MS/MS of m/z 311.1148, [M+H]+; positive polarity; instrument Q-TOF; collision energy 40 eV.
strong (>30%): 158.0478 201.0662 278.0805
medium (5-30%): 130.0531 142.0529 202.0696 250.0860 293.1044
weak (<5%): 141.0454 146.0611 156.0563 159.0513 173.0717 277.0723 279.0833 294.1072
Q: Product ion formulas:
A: 293.1044 C16H13N4O2+; 278.0805 C15H10N4O2+; 201.0662 C11H9N2O2+; 173.0717 C10H9N2O+; 158.0478 C9H6N2O+; 142.0529 C9H6N2+; 141.0454 C9H5N2+; 130.0531 C8H6N2+
Q: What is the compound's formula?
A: C16H14N4O3
Q: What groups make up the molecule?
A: amide, methoxy, benzene ring, pyridine, pyrazole
Q: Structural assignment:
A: COc1ccc(-n2ccc(C(=O)Nc3cnccc3O)n2)cc1
